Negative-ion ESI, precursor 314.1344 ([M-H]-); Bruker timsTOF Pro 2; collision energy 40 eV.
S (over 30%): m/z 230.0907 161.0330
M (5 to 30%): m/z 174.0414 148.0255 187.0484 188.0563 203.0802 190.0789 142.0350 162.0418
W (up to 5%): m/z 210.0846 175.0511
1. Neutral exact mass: 315.1419
2. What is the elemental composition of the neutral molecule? C12H16F3N7
3. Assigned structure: Cn1nnnc1CN1CCCC(c2ncc(C(F)(F)F)[nH]2)C1
